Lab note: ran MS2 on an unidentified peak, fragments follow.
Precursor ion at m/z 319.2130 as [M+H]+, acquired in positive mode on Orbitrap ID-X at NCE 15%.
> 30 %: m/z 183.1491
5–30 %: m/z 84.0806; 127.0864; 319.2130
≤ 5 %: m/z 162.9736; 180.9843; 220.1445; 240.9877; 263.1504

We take [M+H]+, so the intact neutral weighs 319.2130 - 1.0073 = 318.2057 Da.
Filtering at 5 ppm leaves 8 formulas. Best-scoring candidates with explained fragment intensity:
C17H26N4O2 +0.5 ppm, 93%
C14H27FN4O3 -3.1 ppm, 89%
C12H27ClN8 +3.2 ppm, 10%
C15H31N2O3P -4.7 ppm, 89%
C17H26N4O2 is favoured by the fragmentation data (+0.5 ppm; RDBE 7).
Which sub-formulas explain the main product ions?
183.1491 C10H19N2O+, loss of C7H8N2O
127.0864 C6H11N2O+, loss of C11H16N2O
84.0806 C5H10N+, loss of C12H17N3O2
Putative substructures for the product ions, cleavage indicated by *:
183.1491 *CC1CCN(C(=O)NC(C)(C)C)C1
84.0806 *CC1CCN(*)C1
Hence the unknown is CC(C)(C)NC(=O)N1CCC(COc2ccc(C3CC3)nn2)C1, corresponding to C17H26N4O2.
